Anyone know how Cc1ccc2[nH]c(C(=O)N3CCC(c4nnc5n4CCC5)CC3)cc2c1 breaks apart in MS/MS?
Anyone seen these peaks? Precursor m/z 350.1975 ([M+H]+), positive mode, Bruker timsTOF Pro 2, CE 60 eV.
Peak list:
[
77.039 -> I=6 [C6H5+]
82.066 -> I=16 [C5H8N+]
103.055 -> I=100
110.072 -> I=45 [C5H8N3+]
130.066 -> I=55 [C9H8N+]
136.088 -> I=8 [C7H10N3+]
148.088 -> I=24 [C8H10N3+]
149.095 -> I=23
150.103 -> I=8 [C8H12N3+]
158.061 -> I=71 [C10H8NO+]
162.104 -> I=9 [C9H12N3+]
176.119 -> I=58 [C10H14N3+]
191.129 -> I=14 [C10H15N4+]
193.146 -> I=82 [C10H17N4+]
219.125 -> I=9 [C11H15N4O+]
]
Collision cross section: 189.2
